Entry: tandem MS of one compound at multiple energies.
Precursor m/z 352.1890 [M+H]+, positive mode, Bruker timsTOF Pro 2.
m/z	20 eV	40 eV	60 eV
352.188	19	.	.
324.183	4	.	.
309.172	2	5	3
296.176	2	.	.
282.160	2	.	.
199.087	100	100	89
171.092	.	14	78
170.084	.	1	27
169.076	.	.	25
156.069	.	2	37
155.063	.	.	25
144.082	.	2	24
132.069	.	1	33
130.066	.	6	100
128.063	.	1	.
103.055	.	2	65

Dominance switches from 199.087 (C12H11N2O+) to 130.066 (C9H8N+) across the collision energy range.
1. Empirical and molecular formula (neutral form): C18H21N7O
2. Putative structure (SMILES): Cc1cc(C)n(-c2ccc(C(=O)N3CCCC(c4nnn[nH]4)C3)cc2)n1
